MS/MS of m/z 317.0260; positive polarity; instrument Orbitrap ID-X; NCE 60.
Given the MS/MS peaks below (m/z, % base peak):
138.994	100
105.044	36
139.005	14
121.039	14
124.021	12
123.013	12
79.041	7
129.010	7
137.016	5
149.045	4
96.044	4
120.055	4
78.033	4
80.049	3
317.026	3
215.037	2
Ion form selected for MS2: [M+H]+
Candidate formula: C14H9ClN4OS
Structure, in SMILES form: O=C(Nc1nnc(-c2cccnc2)s1)c1ccc(Cl)cc1
Annotated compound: 4-chloro-N-(5-pyridin-3-yl-1,3,4-thiadiazol-2-yl)benzamide
